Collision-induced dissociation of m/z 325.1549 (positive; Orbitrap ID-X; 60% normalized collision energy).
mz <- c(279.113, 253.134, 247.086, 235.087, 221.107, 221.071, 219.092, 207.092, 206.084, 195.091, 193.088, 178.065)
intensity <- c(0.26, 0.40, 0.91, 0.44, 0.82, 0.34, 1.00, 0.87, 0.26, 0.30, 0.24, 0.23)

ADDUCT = [M+H]+
FORMULA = C19H20N2O3
GROUPS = ester; methoxy; aniline nitrogen; benzene ring; pyridine
SMILES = CCOC(=O)c1cnc2c(ccc3ccccc32)c1NCCOC
